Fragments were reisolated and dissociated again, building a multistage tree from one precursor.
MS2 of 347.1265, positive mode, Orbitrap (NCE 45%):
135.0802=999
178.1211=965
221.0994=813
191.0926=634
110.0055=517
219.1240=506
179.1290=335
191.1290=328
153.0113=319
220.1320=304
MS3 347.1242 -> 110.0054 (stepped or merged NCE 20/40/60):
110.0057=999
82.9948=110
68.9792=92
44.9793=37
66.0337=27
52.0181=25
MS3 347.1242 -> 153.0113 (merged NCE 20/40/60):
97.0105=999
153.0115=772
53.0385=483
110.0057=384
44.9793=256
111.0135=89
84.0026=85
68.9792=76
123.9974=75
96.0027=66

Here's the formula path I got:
C17H20ClN4O2+ -(C9H14N4O)-> C8H6ClO+
ADDUCT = [M+H]+
FORMULA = C17H19ClN4O2
SMILES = O=C(COc1ccc(Cl)cc1)Nc1cc(N2CCCCC2)ncn1
